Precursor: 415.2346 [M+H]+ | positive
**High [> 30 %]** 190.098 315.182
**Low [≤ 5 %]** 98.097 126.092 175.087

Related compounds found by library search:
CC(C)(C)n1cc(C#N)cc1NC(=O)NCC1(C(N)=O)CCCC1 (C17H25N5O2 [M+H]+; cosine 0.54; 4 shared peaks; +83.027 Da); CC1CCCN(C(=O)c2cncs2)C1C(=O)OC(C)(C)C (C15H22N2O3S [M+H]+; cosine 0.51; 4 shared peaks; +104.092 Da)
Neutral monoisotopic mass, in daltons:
414.2267
Anyone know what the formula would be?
C22H30N4O4
Structure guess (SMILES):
Cc1cc(=O)c(-c2noc(C3CCN(C(=O)OC(C)(C)C)C(C)C3)n2)c2n1CCC2
MS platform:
Bruker timsTOF Pro 2
Which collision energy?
40 eV
CCS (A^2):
210.9
